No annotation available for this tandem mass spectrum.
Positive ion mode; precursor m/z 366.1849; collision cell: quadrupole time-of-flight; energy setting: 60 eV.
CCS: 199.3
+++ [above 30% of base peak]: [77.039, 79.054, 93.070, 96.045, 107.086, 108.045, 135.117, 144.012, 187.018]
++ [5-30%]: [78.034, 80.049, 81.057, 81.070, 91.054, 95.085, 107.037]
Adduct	[M+H]+
Formula	C18H27N3O3S
Name	N-[2-(adamantan-1-yl)ethyl]-1-methyl-4-sulfamoyl-1H-pyrrole-2-carboxamide
Smiles	Cn1cc(S(N)(=O)=O)cc1C(=O)NCCC12CC3CC(CC(C3)C1)C2
